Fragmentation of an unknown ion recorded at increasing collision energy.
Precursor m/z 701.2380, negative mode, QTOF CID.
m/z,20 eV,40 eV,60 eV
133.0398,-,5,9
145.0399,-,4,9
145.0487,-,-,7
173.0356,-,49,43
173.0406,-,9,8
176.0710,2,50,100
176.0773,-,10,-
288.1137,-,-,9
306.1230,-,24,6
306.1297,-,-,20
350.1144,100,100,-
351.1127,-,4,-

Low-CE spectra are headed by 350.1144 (C19H16N3O4-); high-CE spectra are headed by 176.0710 (C10H10NO2-).
1. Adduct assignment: [2M-H]-
2. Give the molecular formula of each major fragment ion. 350.1144 C19H16N3O4-, 306.1230 C18H16N3O2-, 176.0710 C10H10NO2-, 173.0356 C9H5N2O2-
3. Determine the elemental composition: C19H17N3O4
4. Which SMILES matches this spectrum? O=C(O)C1Cc2ccccc2CN1C(=O)Cn1c(=O)[nH]c2ccccc21
